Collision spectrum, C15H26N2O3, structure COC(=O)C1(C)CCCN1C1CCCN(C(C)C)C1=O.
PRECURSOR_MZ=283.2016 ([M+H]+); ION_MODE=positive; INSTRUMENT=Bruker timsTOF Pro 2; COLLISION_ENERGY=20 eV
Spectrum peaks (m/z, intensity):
>30%: 223.181, 283.202
5-30%: 112.113, 196.134, 255.207
<5%: 114.129
Collision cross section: 165.1
